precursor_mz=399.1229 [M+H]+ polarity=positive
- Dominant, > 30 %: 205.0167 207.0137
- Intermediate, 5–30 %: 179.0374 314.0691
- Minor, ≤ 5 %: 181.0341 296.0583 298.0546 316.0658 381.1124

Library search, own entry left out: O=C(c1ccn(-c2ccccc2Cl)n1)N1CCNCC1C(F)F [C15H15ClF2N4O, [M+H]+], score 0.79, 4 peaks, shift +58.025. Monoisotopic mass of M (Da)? 398.1146. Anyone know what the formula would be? C20H19ClN4O3. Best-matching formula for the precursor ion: C20H20ClN4O3+. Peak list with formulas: 314.0691 C16H13ClN3O2+, 296.0583 C16H11ClN3O+, 205.0167 C10H6ClN2O+, 179.0374 C9H8ClN2+. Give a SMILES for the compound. CCNC(=O)COc1cccc(NC(=O)c2cnn(-c3cccc(Cl)c3)c2)c1. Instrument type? Bruker timsTOF Pro 2. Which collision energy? 40 eV. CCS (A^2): 201.9.
